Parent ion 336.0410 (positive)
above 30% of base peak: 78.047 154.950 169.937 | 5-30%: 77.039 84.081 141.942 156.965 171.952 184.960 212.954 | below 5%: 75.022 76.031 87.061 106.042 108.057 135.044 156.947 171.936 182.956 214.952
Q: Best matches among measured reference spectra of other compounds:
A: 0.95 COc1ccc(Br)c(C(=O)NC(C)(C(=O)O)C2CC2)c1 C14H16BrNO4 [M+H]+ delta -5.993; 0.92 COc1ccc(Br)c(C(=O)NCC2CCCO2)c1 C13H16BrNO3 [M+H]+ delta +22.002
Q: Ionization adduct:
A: [M+H]+
Q: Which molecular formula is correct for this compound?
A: C13H16BrF2NO2
Q: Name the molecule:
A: 2-bromo-N-(4,4-difluoropentyl)-5-methoxybenzamide
Q: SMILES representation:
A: COc1ccc(Br)c(C(=O)NCCCC(C)(F)F)c1
Q: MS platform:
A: Bruker timsTOF Pro 2
Q: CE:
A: 60 eV
Q: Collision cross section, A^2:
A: 160.1
